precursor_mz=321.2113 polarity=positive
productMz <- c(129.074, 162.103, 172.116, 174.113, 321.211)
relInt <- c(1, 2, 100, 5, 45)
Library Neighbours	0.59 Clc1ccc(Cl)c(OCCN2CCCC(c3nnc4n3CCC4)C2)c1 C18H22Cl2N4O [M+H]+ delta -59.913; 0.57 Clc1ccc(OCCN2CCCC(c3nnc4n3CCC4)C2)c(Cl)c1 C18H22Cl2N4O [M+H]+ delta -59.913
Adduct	[M+H]+
Candidate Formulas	C17H28N4S (+1.7 ppm), C14H29FN4OS (-1.8 ppm), C17H25FN4O (+8.7 ppm), C14H32N4S2 (-8.8 ppm); 14 CHNOPSFCl formulas within 10 ppm
Formula	C17H28N4S
Fragments	172.116 C9H18NS+
Rdbe	6
Smiles	CCC1(CC)CN(Cc2nnc(C3CC3)n2C2CC2)CCS1
Instrument	Bruker timsTOF Pro 2
Collision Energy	20 eV
Ccs	181.8
